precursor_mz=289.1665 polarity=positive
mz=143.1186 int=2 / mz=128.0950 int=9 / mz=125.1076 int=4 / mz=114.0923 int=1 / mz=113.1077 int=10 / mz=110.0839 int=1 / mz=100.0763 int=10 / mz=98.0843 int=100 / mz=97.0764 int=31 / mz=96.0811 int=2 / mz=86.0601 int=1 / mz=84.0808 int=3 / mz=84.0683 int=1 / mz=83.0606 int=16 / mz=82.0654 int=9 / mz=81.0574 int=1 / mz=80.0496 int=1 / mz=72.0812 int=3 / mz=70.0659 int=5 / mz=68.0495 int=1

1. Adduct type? [M+H]+
2. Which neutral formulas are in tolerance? C8H20N10S (-0.3 ppm), C15H20N4O2 (+2.1 ppm), C13H25N2O3P (-3.7 ppm), C14H24O6 (+6.7 ppm), C12H24N4O2S (-9.6 ppm); 15 CHNOPSFCl formulas within 10 ppm
3. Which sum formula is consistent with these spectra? C15H20N4O2
4. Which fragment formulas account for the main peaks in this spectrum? 113.1077 C6H13N2+, 100.0763 C5H10NO+, 98.0843 C5H10N2+, 97.0764 C5H9N2+, 83.0606 C4H7N2+
5. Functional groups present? alcohol, secondary amine, tertiary amine, benzene ring, piperazine
6. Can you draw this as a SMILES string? OCCC1CN(Cc2nc(-c3ccccc3)no2)CCN1
7. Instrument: Bruker timsTOF Pro 2
8. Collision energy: 60 eV
9. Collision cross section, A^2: 169.9
